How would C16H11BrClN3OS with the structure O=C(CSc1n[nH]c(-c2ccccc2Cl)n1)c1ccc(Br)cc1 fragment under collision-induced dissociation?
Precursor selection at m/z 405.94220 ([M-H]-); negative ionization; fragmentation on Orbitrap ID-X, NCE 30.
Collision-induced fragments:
strong (>30%): 178.01639 [C8H5ClN3-] 208.98046
medium (5-30%): 57.97501 180.97448 405.94012 [C16H10BrClN3OS-]
weak (<5%): 41.99794 78.91808 [Br-] 212.93655 [C8H6BrS-] 214.91562 372.96030
